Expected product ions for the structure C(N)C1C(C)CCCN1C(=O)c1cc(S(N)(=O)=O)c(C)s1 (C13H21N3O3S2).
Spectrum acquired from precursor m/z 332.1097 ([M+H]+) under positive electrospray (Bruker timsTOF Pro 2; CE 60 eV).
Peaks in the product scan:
{94.9954, 100} [C5H3S+] {186.9530, 53} [C6H3O3S2+] {203.9795, 32} [C6H6NO3S2+] {158.9580, 16} [C5H3O2S2+] {157.9497, 14} {122.9908, 11} [C6H3OS+] {95.0859, 7} [C7H11+] {138.9857, 7} {112.1132, 6} [C7H14N+] {130.9630, 6} [C4H3OS2+] {110.9909, 4} {68.9799, 4} {112.9522, 3} [C4HS2+] {98.0968, 3} [C6H12N+] {93.0702, 3} [C7H9+] {129.9550, 3} {84.0813, 3} [C5H10N+]
CCS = 183.9
